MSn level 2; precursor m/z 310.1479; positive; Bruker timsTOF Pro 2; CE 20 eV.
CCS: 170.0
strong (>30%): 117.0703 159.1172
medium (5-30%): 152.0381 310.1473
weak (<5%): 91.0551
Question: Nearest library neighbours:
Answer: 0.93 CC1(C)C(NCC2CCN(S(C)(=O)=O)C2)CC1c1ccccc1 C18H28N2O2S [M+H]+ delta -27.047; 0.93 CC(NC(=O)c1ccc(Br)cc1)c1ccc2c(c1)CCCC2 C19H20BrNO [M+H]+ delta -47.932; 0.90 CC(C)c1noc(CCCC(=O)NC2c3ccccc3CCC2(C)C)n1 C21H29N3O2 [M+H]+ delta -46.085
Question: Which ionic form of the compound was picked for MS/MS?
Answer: [M+H]+
Question: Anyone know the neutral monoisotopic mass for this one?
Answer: 309.1399
Question: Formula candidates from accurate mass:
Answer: C16H23NO3S (+2.5 ppm), C11H24ClN5OS (+5.2 ppm), C9H17F6N5 (+5.9 ppm), C15H26Cl2FN (-6.5 ppm); 25 CHNOPSFCl formulas within 10 ppm
Question: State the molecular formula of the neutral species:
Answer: C16H23NO3S
Question: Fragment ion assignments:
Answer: 159.1172 C12H15+, 152.0381 C4H10NO3S+, 117.0703 C9H9+
Question: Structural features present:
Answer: amide, sulfone, benzene ring
Question: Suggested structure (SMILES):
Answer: CCS(=O)(=O)CC(=O)NCC1(C)CCCc2ccccc21
